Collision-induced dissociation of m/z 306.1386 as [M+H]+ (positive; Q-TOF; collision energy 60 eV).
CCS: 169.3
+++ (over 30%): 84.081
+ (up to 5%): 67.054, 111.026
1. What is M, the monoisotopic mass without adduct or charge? 305.1310
2. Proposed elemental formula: C14H19N5OS
3. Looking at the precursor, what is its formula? C14H20N5OS+
4. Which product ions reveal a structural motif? 84.081 = tetrahydropyridinium (piperidine type)
5. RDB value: 8
6. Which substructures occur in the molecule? amide, secondary amine, piperidine, thiophene
7. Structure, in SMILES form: O=C(NCCc1ccsc1)c1ncn(C2CCCNC2)n1
